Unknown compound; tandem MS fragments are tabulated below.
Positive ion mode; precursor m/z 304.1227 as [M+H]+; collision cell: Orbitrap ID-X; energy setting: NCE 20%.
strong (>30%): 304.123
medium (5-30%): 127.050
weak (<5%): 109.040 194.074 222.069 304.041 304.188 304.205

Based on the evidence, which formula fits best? C14H17N5OS. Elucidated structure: Cn1cnc(C(=O)N2CC3CN(c4nccs4)CC3C2)c1.
